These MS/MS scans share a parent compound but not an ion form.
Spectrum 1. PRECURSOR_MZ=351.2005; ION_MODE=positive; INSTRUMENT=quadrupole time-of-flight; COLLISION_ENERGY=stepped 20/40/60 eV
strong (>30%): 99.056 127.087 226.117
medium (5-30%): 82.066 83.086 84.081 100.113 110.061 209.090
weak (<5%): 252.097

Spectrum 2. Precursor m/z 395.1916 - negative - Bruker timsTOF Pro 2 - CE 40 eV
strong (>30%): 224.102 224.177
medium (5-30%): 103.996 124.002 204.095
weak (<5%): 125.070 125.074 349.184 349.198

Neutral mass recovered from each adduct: 350.1932 from 351.2005 as [M+H]+; 350.1934 from 395.1916 as [M+HCOO]-.
Which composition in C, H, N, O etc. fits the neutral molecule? C15H25F3N4O2. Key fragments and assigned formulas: from the [M+HCOO]- precursor, 224.177 C12H22N3O-; 224.102 C8H13F3N3O-; 204.095 C8H12F2N3O-; 125.070 C6H9N2O-; 124.002 C3HF3NO-. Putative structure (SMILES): O=C(NC1CCCCC1)NC1CCN(C(=O)NCC(F)(F)F)CC1. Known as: 4-[(cyclohexylcarbamoyl)amino]-N-(2,2,2-trifluoroethyl)piperidine-1-carboxamide.
